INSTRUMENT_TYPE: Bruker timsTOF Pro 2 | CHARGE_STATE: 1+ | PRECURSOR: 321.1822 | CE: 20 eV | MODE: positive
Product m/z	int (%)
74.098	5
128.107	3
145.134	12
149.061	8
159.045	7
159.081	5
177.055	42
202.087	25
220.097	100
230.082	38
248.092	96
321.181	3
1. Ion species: [M+H]+
2. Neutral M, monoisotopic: 320.1736
3. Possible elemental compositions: C14H25FN2O5 (+0.5 ppm), C17H24N2O4 (+4.1 ppm), C17H24F4O (-4.4 ppm), C14H25F5O2 (-8.0 ppm), C22H24O2 (-8.5 ppm); 28 CHNOPSFCl formulas within 10 ppm
4. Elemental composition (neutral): C17H24N2O4
5. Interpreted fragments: 248.092 C13H14NO4+; 230.082 C13H12NO3+; 220.097 C12H14NO3+; 202.087 C12H12NO2+; 177.055 C10H9O3+
6. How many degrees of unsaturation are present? 7
7. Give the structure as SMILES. CC(NC(=O)CCc1ccccc1C(=O)O)C(=O)NC(C)(C)C
8. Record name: 2-(2-{[1-(tert-butylcarbamoyl)ethyl]carbamoyl}ethyl)benzoic acid
